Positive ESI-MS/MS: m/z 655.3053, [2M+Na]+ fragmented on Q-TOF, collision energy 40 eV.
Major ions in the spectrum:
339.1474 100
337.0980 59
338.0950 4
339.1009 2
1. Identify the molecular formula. C18H21FN2O2
